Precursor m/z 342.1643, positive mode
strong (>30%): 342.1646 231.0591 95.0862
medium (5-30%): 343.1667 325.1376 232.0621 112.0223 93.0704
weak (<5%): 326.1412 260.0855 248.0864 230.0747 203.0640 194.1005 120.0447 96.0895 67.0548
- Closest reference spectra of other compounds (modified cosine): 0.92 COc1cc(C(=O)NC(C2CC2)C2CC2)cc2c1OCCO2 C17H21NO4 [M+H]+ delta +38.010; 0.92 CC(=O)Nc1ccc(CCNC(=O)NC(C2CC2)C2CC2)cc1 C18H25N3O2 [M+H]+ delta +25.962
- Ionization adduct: [M+H]+
- Determine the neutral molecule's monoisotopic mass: 341.1562
- What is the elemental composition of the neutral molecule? C19H23N3OS
- Which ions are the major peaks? 325.1376 C19H21N2OS+; 231.0591 C12H11N2OS+; 112.0223 C5H6NS+; 95.0862 C7H11+; 93.0704 C7H9+
- Candidate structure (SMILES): Cc1csc(CNc2cccc(C(=O)NC(C3CC3)C3CC3)c2)n1
- So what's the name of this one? N-(dicyclopropylmethyl)-3-{[(4-methyl-1,3-thiazol-2-yl)methyl]amino}benzamide
- Instrument: Bruker timsTOF Pro 2
- Energy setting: 20 eV
- CCS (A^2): 182.3
